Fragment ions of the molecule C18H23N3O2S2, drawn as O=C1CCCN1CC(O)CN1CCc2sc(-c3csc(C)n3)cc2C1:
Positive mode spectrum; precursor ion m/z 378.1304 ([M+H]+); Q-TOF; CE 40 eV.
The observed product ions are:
high (above 30% of base peak) at m/z 142.0873 [C7H12NO2+]	171.1137 [C8H15N2O2+].
mid (5-30%) at m/z 86.0612 [C4H8NO+]	98.0610 [C5H8NO+]	128.0714 [C6H10NO2+]	140.0714 [C7H10NO2+]	153.1031 [C8H13N2O+]	208.0259 [C10H10NS2+].
low (below 5%) at m/z 93.0709	124.0771 [C7H10NO+]	141.1029 [C7H13N2O+]	266.0909	275.0685 [C14H15N2S2+].
